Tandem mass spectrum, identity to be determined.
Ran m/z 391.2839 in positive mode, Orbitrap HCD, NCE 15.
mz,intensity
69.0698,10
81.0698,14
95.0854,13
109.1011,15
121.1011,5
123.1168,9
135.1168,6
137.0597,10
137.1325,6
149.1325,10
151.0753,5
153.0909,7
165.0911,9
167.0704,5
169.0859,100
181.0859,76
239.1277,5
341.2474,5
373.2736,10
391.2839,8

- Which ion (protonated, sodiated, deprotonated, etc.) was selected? [M+H]+
- what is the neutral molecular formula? C24H38O4
- Classification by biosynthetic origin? Terpenoids / Meroterpenoids
- Proposed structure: COC1=C(OC)C(O)C(CC=C(C)CCC=C(C)CCC=C(C)C)C(C)C1=O
- Record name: antroquinonol
- Which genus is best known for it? Taiwanofungus
